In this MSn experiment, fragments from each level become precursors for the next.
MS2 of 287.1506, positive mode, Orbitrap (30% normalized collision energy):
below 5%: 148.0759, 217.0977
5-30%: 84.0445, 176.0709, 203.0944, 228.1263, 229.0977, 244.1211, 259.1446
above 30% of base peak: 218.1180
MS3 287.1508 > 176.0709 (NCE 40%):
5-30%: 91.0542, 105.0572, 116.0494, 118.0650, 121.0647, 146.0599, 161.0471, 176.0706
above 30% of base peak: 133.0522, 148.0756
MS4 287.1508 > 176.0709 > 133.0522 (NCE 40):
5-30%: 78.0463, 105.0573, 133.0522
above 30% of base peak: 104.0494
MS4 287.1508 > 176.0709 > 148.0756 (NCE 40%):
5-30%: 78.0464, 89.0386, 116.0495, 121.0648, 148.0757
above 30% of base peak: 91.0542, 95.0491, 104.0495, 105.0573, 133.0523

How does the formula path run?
C15H19N4O2+ -(C5H9N3)-> C10H10NO2+ -(C2H3O)-> C8H7NO+
C15H19N4O2+ -(C5H9N3)-> C10H10NO2+ -(CO)-> C9H10NO+
Adduct	[M+H]+
Formula	C15H18N4O2
Smiles	c12ccc(OC)cc1CCCCN2C(=O)c1cn(C)nn1
Name	7-methoxy-1-(1-methyl-1H-1,2,3-triazole-4-carbonyl)-2,3,4,5-tetrahydro-1H-1-benzazepine
